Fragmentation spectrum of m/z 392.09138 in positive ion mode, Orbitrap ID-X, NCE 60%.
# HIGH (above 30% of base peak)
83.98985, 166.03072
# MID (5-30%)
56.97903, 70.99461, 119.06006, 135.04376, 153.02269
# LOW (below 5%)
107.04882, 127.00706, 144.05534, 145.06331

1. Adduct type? [M+H]+
2. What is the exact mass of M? 391.0851
3. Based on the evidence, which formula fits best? C18H13N7O2S
4. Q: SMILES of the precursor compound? c1ccc2c(c1)OCC(c1nn3c(Cn4nnc5ccccc54)nnc3s1)O2
